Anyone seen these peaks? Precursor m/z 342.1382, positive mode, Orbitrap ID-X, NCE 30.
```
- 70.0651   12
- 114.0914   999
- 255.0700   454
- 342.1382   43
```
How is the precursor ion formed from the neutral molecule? [M+H]+
exact_mass_neutral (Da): 341.1310
Suggest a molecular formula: C17H19N5OS
Assigned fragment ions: 255.0700 C13H11N4S+; 114.0914 C6H12NO+
Functional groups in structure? tertiary amine; thioether; benzene ring; morpholine; pyrimidine
Can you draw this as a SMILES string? c1c(-c2ccccc2)nc2ncnn2c1SCCN1CCOCC1
